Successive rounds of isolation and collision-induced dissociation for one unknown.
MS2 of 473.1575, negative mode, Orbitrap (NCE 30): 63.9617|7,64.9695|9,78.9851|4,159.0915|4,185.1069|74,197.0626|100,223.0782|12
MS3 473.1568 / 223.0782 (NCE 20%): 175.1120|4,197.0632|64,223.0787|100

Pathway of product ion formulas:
C24H29N2O4S2-, minus C12H14N2O2S gives C12H15O2S-
adduct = [M-H]-
formula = C24H30N2O4S2
smiles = O=S(=O)(c1ccc(C(C)(C)C)cc1)C1CS(=O)(=O)CC1NCCc1c[nH]c2ccccc12
